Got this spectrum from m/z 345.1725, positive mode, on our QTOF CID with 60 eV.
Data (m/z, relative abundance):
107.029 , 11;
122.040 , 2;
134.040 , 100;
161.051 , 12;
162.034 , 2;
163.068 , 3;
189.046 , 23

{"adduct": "[M+H]+", "formula": "C18H21FN4O2", "groups": "amide, tertiary amine, benzene ring, morpholine, imidazole, aryl fluoride", "smiles": "N(CC1CN(C2CC2)CCO1)C(=O)c1cncn1-c1ccc(F)cc1", "name": "N-[(4-cyclopropylmorpholin-2-yl)methyl]-1-(4-fluorophenyl)-1H-imidazole-5-carboxamide"}
